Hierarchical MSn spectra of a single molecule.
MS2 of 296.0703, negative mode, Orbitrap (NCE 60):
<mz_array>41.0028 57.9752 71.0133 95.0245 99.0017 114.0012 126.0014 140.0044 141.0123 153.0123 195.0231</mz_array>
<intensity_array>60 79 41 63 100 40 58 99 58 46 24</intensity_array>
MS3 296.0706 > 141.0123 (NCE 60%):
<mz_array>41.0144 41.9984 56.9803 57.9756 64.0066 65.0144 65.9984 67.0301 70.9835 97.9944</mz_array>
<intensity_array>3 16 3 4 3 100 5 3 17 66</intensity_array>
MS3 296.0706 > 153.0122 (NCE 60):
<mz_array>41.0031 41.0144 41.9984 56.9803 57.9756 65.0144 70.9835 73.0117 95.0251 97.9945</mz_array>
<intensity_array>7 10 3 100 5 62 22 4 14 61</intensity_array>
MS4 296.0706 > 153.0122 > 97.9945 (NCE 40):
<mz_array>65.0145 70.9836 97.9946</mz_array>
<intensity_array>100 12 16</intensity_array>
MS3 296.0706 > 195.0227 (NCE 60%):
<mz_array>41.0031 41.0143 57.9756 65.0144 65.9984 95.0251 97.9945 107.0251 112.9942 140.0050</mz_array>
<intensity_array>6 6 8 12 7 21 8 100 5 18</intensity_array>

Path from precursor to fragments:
C12H14N3O4S- -(C7H9NO3)-> C5H5N2OS-
C12H14N3O4S- -(C6H9NO3)-> C6H5N2OS- -(C3H3O)-> C3H2N2S-
C12H14N3O4S- -(C4H7NO2)-> C8H7N2O2S-
What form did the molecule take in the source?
[M-H]-
What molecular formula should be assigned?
C12H15N3O4S
Identify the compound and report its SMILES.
CC(=O)N1CC(C(=O)Nc2ncc(C3(O)COC3)s2)C1
